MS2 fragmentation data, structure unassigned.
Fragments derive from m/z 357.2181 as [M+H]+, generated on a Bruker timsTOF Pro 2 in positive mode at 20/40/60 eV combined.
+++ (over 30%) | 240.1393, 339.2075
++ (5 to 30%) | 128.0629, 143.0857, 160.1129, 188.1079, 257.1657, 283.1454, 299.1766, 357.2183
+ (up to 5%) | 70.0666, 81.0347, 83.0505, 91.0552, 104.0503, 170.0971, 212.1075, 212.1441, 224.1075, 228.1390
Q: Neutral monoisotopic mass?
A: 356.2100
Q: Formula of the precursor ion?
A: C21H29N2O3+
Q: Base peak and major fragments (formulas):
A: 339.2075 C21H27N2O2+; 299.1766 C18H23N2O2+; 283.1454 C17H19N2O2+; 257.1657 C16H21N2O+; 240.1393 C16H18NO+; 188.1079 C12H14NO+; 160.1129 C11H14N+; 83.0505 C5H7O+
Q: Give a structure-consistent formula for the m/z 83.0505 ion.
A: C5H7O+
Q: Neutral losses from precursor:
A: H2O (water) to 339.2075
Q: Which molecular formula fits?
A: C21H28N2O3
Q: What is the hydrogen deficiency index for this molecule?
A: 9
Q: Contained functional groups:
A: amide, alcohol, benzene ring, pyrrolidine
Q: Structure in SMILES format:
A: CC(C)c1oc(C2CCCN2C(=O)CC(C)(C)O)nc1-c1ccccc1
